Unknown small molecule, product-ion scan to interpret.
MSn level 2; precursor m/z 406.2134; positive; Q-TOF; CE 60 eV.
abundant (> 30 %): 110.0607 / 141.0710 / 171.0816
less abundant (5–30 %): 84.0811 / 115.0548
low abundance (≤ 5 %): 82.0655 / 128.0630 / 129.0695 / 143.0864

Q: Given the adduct [M+H]+, what is the neutral mass? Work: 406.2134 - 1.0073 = 405.2061 Da.
Note: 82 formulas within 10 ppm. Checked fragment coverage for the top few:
C17H27N9OS +0.5 ppm, 99%
C21H28FN3O4 -0.6 ppm, 99%
C22H32NO4P -1.9 ppm, 99%
C24H27N3O3 +2.2 ppm, 99%
Parsimony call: C24H27N3O3 (+2.2 ppm, RDBE 13) beats C17H27N9OS, which covers the fragments equally but needs more heteroatom kinds.
Fragment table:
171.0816 C12H11O+, loss of C12H17N3O2
143.0864 C11H11+, loss of C13H17N3O3
141.0710 C11H9+, loss of C13H19N3O3
128.0630 C10H8+, loss of C14H20N3O3
115.0548 C9H7+, loss of C15H21N3O3
110.0607 C6H8NO+, loss of C18H20N2O2
84.0811 C5H10N+, loss of C19H18N2O3; tetrahydropyridinium (piperidine type)
Putative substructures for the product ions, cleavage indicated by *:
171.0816 *Cc1c(OC)ccc2ccccc12
143.0864 *Cc1c(*)ccc2ccccc12
141.0710 *Cc1c(*)ccc2ccccc12
128.0630 *c1ccc2ccccc2c1*
ID: COc1ccc2ccccc2c1CNC(=O)N1CCC(Oc2ccncc2C)CC1  FORMULA: C24H27N3O3
